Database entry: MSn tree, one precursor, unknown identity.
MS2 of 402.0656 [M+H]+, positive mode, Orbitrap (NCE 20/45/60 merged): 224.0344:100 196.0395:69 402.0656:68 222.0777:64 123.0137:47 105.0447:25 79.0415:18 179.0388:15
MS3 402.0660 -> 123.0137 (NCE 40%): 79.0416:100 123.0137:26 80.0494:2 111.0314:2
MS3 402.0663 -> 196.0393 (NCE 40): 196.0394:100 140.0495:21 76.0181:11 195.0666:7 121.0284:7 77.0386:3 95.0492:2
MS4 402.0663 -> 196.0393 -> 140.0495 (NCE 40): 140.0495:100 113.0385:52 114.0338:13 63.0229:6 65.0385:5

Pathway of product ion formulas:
C20H12N5O3S+ -(C8H6N4OS)-> C12H6NO2+ -(C2O2)-> C10H6N+
Candidate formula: C20H11N5O3S
Annotated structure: N=C1C(=Cc2coc3ccccc3c2=O)C(=O)N=C2SC(c3ccncc3)=NN12
